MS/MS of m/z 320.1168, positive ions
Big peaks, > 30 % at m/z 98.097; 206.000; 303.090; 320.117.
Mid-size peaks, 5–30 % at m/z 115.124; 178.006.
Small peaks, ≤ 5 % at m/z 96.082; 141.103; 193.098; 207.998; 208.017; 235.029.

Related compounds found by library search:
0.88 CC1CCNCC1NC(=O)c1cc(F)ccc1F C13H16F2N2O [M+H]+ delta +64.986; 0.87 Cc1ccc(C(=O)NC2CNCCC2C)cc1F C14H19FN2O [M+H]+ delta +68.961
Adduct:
[M+H]+
Formula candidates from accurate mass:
C16H18ClN3O2 (+2.4 ppm), C15H18N3O3P (+3.0 ppm), C22H13N3 (-4.5 ppm), C12H22N3O3PS (-7.6 ppm), C17H21NOS2 (+9.6 ppm); 54 CHNOPSFCl formulas within 10 ppm
Elemental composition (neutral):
C16H18ClN3O2
Compound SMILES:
NCC1CCN(C(=O)c2conc2-c2ccc(Cl)cc2)CC1
Instrument:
Bruker timsTOF Pro 2
Energy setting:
20 eV
Collision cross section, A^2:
171.6
